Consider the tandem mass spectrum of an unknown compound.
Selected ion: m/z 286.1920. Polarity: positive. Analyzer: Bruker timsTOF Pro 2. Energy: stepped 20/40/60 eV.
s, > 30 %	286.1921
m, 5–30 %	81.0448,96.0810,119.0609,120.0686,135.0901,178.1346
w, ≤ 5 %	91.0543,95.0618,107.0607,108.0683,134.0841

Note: [M+H]+ assumed; M = 286.1920 - 1.0073 = 285.1847 Da.
Within 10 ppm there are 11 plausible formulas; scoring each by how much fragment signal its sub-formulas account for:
C14H24FN3O2 -1.9 ppm, 80%
C17H23N3O +2.1 ppm, 83%
C10H20FN9 +7.6 ppm, 83%
Fragment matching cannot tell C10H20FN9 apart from C17H23N3O; the correct formula is C17H23N3O (+2.1 ppm, RDBE 8).
Assigned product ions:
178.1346 C10H16N3+, loss of C7H8O
135.0901 C8H11N2+, loss of C9H13NO
120.0686 C7H8N2+, loss of C10H16NO
119.0609 C7H7N2+, loss of C10H17NO
107.0607 C6H7N2+, loss of C11H17NO
96.0810 C6H10N+, loss of C11H14N2O
95.0618 C5H7N2+, loss of C12H17NO
91.0543 C7H7+, loss of C10H17N3O
81.0448 C4H5N2+, loss of C13H19NO
Answer: C17H23N3O, Cc1cccc(OCCN2CCCC(c3ccn[nH]3)C2)c1
